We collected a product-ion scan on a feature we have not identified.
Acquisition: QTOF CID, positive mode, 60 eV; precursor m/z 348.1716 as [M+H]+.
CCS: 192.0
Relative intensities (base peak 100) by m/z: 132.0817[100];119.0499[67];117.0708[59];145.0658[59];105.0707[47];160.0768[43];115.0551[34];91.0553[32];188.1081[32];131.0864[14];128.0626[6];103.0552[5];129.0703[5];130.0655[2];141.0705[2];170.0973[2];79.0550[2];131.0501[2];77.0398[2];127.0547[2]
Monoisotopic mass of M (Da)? 347.1634
Can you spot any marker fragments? 91.0553 = benzyl/tropylium
Which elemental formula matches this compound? C21H21N3O2
Inferred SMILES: Cc1ccc(-c2noc(CN3CCC4(C3)OCc3ccccc34)n2)cc1
